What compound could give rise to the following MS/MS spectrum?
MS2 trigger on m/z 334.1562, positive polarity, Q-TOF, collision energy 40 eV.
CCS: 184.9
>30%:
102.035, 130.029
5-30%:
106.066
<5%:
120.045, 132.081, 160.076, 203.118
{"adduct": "[M+H]+", "formula": "C20H19N3O2", "groups": "amide, lactam, nitrile, benzene ring", "smiles": "CCN(C(=O)c1ccc(C#N)cc1)C1CCN(c2ccccc2)C1=O"}
